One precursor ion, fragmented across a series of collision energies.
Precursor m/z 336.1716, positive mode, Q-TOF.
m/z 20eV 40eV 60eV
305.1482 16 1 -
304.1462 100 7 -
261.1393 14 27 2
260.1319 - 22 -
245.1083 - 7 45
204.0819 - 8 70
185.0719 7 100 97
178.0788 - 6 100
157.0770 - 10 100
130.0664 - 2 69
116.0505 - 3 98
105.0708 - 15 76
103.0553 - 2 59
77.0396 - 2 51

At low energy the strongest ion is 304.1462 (C19H18N3O+), but at high energy 157.0770 (C10H9N2+) outgrows it.
adduct: [M+H]+
fragments: 304.1462 C19H18N3O+, 204.0819 C15H10N+, 185.0719 C11H9N2O+, 157.0770 C10H9N2+, 130.0664 C9H8N+, 116.0505 C8H6N+, 105.0708 C8H9+, 103.0553 C8H7+
formula: C20H21N3O2
smiles: COCc1cccc(CNC(=O)c2ccc(-n3nccc3C)cc2)c1
